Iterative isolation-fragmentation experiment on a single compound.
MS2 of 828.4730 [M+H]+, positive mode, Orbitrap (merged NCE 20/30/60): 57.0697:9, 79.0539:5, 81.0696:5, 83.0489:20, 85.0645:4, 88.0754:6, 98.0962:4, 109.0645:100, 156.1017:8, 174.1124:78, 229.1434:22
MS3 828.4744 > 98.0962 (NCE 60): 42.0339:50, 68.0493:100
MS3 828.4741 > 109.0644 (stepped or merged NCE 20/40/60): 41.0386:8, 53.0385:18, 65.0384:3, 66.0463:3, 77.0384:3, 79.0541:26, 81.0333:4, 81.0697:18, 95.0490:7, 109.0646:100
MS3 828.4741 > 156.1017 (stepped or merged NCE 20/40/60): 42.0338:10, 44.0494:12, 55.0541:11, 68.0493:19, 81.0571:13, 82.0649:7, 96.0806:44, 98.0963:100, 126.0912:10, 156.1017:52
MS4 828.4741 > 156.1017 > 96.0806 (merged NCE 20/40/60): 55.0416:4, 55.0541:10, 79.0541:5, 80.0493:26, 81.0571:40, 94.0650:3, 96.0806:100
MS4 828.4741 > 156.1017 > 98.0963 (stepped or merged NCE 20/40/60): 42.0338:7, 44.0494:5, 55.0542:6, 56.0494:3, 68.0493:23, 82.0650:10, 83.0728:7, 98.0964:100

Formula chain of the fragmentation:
C42H70NO15+ -(C36H58O15)-> C6H12N+
C42H70NO15+ -(C35H61NO14)-> C7H9O+
C42H70NO15+ -(C34H56O13)-> C8H14NO2+ -(C2H4O2)-> C6H10N+
C42H70NO15+ -(C34H56O13)-> C8H14NO2+ -(C2H2O2)-> C6H12N+
What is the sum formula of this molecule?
C42H69NO15
Ontology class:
Carbohydrates and carbohydrate conjugates
Structure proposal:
COC1C(OC(C)=O)CC(=O)OC(C)CC=CC=CC(O)C(C)CC(CC=O)C1OC1OC(C)C(OC2CC(C)(O)C(OC(=O)CC(C)C)C(C)O2)C(N(C)C)C1O
Putative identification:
josamycin
